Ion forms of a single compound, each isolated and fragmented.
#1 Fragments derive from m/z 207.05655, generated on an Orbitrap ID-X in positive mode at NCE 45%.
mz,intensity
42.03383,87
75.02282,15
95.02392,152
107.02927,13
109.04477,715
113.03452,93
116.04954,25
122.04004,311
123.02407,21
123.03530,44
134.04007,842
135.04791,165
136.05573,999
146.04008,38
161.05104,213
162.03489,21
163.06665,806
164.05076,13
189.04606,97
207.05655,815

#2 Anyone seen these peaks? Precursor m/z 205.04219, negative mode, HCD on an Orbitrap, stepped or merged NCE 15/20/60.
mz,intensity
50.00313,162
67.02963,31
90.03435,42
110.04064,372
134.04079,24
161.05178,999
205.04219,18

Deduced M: 206.0493 from 207.05655 as [M+H]+, 206.0495 from 205.04219 as [M-H]-.
Elemental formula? C10H7FN2O2. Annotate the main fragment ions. from the [M-H]- precursor, 161.05178 C9H6FN2-; 67.02963 C3H3N2-; 50.00313 C3N-. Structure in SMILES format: c1cc(F)ccc1-n1cncc1C(=O)O. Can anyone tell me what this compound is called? 1-(4-fluorophenyl)-1H-imidazole-5-carboxylic acid.
